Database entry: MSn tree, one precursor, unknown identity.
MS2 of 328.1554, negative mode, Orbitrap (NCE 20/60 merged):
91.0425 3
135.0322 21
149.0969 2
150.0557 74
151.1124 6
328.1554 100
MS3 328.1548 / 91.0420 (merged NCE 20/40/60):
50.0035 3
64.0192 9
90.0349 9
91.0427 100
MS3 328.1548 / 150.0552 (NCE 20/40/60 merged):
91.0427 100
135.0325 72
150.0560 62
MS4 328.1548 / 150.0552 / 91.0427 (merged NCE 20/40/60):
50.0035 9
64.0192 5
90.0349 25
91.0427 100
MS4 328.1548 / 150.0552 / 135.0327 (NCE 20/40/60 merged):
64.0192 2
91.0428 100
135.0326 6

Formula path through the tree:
C19H22NO4-, minus C13H17O4 gives C6H5N-
C19H22NO4-, minus C11H14O2 gives C8H8NO2-, minus C2H3O2 gives C6H5N-
C19H22NO4-, minus C11H14O2 gives C8H8NO2-, minus CH3 gives C7H5NO2-
{"adduct": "[M-H]-", "formula": "C19H23NO4", "smiles": "COC(=O)c1ccc(NC(=O)C23CCC(C)(C(=O)C2)C3(C)C)cc1"}
